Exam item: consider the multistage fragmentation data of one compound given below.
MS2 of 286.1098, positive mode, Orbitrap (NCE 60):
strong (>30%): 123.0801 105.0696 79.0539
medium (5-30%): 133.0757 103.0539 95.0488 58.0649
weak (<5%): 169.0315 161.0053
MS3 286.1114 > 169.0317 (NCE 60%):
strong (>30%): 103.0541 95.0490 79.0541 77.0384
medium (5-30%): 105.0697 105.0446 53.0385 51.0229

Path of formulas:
C13H20NO4S+ -(C5H11NO2)-> C8H9O2S+
- Which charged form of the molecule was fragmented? [M+H]+
- Candidate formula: C13H19NO4S
- Structure, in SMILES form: CCN(CCC(=O)O)S(=O)(=O)c1ccc(C)c(C)c1
